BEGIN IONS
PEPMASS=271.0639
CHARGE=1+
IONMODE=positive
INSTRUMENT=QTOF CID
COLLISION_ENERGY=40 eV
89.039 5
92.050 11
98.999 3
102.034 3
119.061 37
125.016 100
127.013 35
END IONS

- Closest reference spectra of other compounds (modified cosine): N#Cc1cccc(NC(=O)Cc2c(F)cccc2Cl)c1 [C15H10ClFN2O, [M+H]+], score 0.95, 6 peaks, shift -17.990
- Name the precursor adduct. [M+H]+
- What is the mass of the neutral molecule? 270.0560
- Give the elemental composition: C15H11ClN2O
- What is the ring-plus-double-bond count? 11
- Deduced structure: N#Cc1ccc(NC(=O)Cc2ccc(Cl)cc2)cc1
- Which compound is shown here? 2-(4-chlorophenyl)-N-(4-cyanophenyl)acetamide
